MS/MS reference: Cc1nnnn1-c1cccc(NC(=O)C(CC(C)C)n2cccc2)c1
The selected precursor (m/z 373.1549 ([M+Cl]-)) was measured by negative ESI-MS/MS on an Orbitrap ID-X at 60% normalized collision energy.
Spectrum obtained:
m/e,relative abundance,assignment
41.9981,0.046,CNO-
66.0344,0.687,C4H4N-
104.0375,0.145,C6H4N2-
105.0453,0.054,C6H5N2-
131.0483,0.134,
145.0640,1.000,
146.0718,0.646,
156.0562,0.045,
158.0354,0.531,
172.0510,0.563,
294.1607,0.060,
309.1716,0.044,
